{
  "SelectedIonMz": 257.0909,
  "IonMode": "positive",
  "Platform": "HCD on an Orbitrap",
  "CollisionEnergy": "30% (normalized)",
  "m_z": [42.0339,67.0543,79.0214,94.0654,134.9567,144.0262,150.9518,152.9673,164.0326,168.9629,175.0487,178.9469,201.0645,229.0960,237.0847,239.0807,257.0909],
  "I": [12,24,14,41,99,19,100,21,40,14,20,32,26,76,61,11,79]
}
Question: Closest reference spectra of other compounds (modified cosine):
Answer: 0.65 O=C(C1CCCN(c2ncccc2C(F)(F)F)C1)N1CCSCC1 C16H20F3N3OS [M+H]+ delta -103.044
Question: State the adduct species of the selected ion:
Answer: [M+H-H2O]+
Question: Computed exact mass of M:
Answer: 274.0929
Question: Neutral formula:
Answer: C12H13F3N2O2
Question: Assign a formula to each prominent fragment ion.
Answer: 237.0847 C12H11F2N2O+; 229.0960 C11H12F3N2+; 94.0654 C6H8N+
Question: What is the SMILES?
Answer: n1cccc(C(F)(F)F)c1N1CCCC(C(=O)O)C1
Question: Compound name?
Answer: 1-[3-(trifluoromethyl)pyridin-2-yl]piperidine-3-carboxylic acid
